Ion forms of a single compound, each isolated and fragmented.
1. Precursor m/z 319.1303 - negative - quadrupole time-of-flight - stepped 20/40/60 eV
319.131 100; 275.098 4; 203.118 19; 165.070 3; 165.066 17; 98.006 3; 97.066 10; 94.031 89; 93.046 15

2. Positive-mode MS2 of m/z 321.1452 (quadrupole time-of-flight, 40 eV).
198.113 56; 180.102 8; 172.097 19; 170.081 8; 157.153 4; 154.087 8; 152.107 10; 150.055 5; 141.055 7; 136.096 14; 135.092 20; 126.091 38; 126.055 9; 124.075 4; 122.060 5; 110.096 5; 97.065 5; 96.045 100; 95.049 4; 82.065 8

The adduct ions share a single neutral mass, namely 320.1376 from 319.1303 as [M-H]-, 320.1379 from 321.1452 as [M+H]+.
{"formula": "C16H20N2O5", "fragments": "from the [M+H]+ precursor, 198.113 C10H16NO3+; 172.097 C8H14NO3+; 135.092 C8H11N2+; 126.091 C7H12NO+; 96.045 C5H6NO+", "smiles": "CC(Oc1cccnc1)C(=O)N1CC2COCCC2(C(=O)O)C1"}
